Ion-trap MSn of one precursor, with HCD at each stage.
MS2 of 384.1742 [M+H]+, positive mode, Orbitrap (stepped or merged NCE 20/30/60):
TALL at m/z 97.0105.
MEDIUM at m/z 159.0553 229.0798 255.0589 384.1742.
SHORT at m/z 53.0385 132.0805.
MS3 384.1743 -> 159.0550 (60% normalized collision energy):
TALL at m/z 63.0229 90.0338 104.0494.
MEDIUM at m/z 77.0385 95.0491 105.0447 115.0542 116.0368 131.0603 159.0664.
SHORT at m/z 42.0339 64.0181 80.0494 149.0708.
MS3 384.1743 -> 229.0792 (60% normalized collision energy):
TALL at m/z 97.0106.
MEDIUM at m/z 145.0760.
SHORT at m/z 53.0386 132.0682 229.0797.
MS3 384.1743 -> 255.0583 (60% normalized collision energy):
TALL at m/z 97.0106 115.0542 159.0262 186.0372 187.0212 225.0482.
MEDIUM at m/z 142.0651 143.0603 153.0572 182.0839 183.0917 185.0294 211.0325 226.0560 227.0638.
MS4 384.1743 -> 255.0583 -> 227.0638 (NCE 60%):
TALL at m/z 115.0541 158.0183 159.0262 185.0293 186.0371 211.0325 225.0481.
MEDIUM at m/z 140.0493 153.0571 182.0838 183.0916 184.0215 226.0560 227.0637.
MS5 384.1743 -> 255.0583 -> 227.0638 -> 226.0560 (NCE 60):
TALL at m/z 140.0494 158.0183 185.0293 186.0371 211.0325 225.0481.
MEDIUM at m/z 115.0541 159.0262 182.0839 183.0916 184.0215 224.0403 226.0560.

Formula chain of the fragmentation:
C21H26N3O2S+ -(C12H19NOS)-> C9H7N2O+
C21H26N3O2S+ -(C8H13NO2)-> C13H13N2S+
C21H26N3O2S+ -(C7H15NO)-> C14H11N2OS+ -(CO)-> C13H11N2S+ -(H)-> C13H10N2S+
MolecularFormula: C21H25N3O2S. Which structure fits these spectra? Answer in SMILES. O=C(NC(C)C1CCCCO1)c1ccc2c(c1)nc(C)n2Cc1ccsc1.
